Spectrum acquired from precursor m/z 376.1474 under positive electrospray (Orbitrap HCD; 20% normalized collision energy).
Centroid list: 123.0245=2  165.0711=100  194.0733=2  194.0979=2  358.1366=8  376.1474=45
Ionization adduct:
[M+H]+
Annotated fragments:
358.1366 C21H22ClFNO+, 165.0711 C10H10FO+
Which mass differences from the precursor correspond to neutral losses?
H2O (water) to 358.1366
Which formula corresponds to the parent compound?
C21H23ClFNO2
Give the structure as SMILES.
O=C(CCCN1CCC(O)(c2ccc(Cl)cc2)CC1)c1ccc(F)cc1
Identity:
haloperidol
